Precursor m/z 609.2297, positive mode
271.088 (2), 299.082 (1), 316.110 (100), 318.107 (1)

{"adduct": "[2M+Na]+", "neutral_mass": "293.1198", "formula": "C14H19N3O2S", "smiles": "CC(C)Cc1nc(C(=O)N2CC3CC2(C(N)=O)C3)cs1", "name": "2-[2-(2-methylpropyl)-1,3-thiazole-4-carbonyl]-2-azabicyclo[2.1.1]hexane-1-carboxamide", "instrument": "Bruker timsTOF Pro 2", "collision_energy": "60 eV", "ccs": "248.8"}
